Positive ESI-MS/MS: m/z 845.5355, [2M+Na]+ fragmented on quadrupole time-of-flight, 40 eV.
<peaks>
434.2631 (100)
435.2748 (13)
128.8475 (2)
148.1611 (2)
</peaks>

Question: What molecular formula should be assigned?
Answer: C22H33N7O
